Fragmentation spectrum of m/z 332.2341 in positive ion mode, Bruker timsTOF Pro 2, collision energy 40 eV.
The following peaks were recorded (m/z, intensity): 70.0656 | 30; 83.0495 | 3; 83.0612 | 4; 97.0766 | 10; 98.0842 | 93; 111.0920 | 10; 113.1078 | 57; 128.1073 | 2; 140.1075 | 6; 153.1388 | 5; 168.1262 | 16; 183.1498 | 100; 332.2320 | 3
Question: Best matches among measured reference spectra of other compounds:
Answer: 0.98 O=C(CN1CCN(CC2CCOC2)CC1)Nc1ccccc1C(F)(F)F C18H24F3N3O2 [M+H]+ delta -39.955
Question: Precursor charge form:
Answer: [M+H]+
Question: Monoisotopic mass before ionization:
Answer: 331.2260
Question: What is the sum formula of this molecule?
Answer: C19H29N3O2
Question: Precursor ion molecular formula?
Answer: C19H30N3O2+
Question: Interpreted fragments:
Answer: 183.1498 C10H19N2O+, 168.1262 C9H16N2O+, 113.1078 C6H13N2+, 98.0842 C5H10N2+, 70.0656 C4H8N+
Question: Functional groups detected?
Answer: amide, tertiary amine, benzene ring, piperazine
Question: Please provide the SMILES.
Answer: O=C(CN1CCN(CC2CCOC2)CC1)Nc1c(C)cccc1C
